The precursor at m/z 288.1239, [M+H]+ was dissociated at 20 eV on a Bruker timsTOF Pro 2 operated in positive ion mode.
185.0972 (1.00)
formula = C16H17NO4
smiles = COc1ccc2cc(C(C)C(=O)NCC(=O)O)ccc2c1
